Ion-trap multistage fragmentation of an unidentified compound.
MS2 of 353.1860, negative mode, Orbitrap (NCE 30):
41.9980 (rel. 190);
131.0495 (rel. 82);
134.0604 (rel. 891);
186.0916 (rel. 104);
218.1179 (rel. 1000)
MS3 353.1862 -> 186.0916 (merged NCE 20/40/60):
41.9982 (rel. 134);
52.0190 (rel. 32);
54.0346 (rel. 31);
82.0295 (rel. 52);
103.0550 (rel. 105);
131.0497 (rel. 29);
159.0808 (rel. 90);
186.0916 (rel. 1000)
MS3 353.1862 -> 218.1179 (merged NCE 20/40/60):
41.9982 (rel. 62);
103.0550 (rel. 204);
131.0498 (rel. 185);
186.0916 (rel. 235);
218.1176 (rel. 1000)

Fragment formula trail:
C21H25N2O3- -(C9H13NO2)-> C12H12NO-
C21H25N2O3- -(C8H9NO)-> C13H16NO2-
Q: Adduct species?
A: [M-H]-
Q: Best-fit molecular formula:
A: C21H26N2O3
Q: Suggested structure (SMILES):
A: COCCCNC(=O)C(Cc1ccccc1)NC(=O)c1ccc(C)cc1
